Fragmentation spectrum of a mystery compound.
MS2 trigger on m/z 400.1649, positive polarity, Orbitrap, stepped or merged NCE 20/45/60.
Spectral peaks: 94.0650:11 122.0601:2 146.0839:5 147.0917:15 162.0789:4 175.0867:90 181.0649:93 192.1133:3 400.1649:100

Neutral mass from [M+H]+: 400.1649 - 1.0073 = 399.1576 Da.
At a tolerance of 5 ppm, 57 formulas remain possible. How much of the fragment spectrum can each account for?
C19H22ClN7O +0.5 ppm, 100%
C14H19F2N9O3 -0.7 ppm, 100%
C18H22N7O2P +0.9 ppm, 100%
C19H21F4N3O2 +1.6 ppm, 100%
C24H21N3O3 -1.7 ppm, 100%
Fragment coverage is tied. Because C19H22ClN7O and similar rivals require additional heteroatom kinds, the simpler C24H21N3O3 is chosen (-1.7 ppm; RDBE 16).
Fragment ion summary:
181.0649 C13H9O+, loss of C11H13N3O2
175.0867 C10H11N2O+, loss of C14H11NO2
147.0917 C9H11N2+, loss of C15H11NO3
146.0839 C9H10N2+, loss of C15H12NO3
94.0650 C6H8N+, loss of C18H14N2O3
Fragment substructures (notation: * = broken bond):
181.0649 *C1c2ccccc2Oc2ccccc21
175.0867 *CCc1nc(-c2ccco2)cn1C
These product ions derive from Cn1cc(-c2ccco2)nc1CCNC(=O)C1c2ccccc2Oc2ccccc21, molecular formula C24H21N3O3.
